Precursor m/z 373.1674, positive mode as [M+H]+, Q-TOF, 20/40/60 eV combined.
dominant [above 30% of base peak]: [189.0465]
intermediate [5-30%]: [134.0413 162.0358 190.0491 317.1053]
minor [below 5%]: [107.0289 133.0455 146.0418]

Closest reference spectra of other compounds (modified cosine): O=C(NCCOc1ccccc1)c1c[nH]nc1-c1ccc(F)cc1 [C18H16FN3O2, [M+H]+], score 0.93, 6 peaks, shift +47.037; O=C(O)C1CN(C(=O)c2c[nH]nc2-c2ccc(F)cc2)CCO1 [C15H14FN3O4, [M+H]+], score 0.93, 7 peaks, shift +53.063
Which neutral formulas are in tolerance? C13H29ClN4O4S (+0.9 ppm), C19H21FN4O3 (+1.0 ppm), C14H27F3N4S2 (-7.5 ppm), C24H21FN2O (-9.9 ppm); 83 CHNOPSFCl formulas within 10 ppm
Top-ranked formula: C19H21FN4O3
Which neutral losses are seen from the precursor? C4H8 (butene) to 317.1053
Which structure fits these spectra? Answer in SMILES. CC(C)(C)OCc1cc(CNC(=O)c2c[nH]nc2-c2ccc(F)cc2)no1
